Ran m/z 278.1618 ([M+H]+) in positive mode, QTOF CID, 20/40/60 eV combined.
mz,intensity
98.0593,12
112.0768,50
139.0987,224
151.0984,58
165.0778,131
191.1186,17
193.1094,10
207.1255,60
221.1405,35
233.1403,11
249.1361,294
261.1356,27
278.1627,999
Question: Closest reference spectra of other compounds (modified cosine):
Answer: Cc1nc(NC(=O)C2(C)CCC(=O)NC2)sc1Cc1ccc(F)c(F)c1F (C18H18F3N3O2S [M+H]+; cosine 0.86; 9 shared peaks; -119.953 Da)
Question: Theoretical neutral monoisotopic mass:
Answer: 277.1539
Question: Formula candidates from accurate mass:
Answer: C13H19N5O2 (+2.3 ppm), C11H24N3O3P (-3.6 ppm), C12H24ClN3O2 (-4.3 ppm), C12H23NO6 (+7.2 ppm); 9 CHNOPSFCl formulas within 10 ppm
Question: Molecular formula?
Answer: C13H19N5O2
Question: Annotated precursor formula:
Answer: C13H20N5O2+
Question: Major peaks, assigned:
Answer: 249.1361 C12H17N4O2+; 221.1405 C11H17N4O+; 207.1255 C10H15N4O+; 165.0778 C7H9N4O+; 151.0984 C7H11N4+; 139.0987 C6H11N4+; 112.0768 C6H10NO+
Question: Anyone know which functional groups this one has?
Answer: amide; lactam
Question: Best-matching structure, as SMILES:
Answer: Cc1nnc(NC(=O)C2(C)CCC(=O)NC2)n1C1CC1
